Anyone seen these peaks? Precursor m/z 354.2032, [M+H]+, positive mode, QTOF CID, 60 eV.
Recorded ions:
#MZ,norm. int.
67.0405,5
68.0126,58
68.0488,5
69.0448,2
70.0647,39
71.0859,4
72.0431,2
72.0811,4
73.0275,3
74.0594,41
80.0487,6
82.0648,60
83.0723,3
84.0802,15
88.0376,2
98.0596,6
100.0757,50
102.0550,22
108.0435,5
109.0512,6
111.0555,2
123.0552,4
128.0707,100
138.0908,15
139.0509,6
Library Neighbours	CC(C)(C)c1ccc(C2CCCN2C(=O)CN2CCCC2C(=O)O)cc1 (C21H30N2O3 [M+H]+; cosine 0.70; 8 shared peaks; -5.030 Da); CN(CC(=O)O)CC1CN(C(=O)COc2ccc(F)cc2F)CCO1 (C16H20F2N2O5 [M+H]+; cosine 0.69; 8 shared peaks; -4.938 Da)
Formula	C17H27N3O5
Precursor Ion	C17H28N3O5+
Fragments	128.0707 C6H10NO2+; 100.0757 C5H10NO+; 82.0648 C5H8N+; 74.0594 C3H8NO+; 68.0126 C3H2NO+
Diagnostic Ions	100.0757 = methylene-morpholinium
Smiles	CCC(CC)c1cc(C(=O)N2CCOC(CN(C)CC(=O)O)C2)on1
